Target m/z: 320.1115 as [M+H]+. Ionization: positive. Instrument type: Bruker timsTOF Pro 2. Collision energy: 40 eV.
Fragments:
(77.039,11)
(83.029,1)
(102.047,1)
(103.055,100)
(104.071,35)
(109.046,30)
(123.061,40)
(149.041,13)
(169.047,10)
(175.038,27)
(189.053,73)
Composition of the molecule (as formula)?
C14H16F3NO4
Connectivity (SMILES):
CC(C)(NC(=O)CCc1ccccc1OC(F)(F)F)C(=O)O
